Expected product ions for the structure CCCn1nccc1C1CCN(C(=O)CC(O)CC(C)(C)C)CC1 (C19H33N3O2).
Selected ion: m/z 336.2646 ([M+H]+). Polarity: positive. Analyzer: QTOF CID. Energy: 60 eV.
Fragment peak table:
81.045:60 84.082:52 95.061:49 107.061:48 121.077:18 123.093:45 133.076:16 135.093:100 149.108:20 150.104:69 152.119:65 194.167:31
Ion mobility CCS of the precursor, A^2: 194.3
